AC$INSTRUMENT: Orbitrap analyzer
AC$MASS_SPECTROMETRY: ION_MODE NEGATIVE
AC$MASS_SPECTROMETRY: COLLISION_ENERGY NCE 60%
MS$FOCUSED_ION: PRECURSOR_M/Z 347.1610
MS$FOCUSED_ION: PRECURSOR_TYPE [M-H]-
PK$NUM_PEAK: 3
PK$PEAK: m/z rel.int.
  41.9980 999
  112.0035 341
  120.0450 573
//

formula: C18H24N2O5
smiles: COC(=O)C1CC(NC(=O)c2ccccc2)CN1C(=O)OC(C)(C)C
